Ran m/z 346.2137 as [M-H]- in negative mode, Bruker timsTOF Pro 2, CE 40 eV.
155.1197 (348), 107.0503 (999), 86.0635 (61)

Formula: C19H29N3O3
Fragments: 155.1197 C8H15N2O-, 107.0503 C7H7O-
Smiles: C1(C(=O)NCC)CCCN(C(=O)NC(C)COc2cccc(C)c2)C1
Name: N3-ethyl-N1-[1-(3-methylphenoxy)propan-2-yl]piperidine-1,3-dicarboxamide
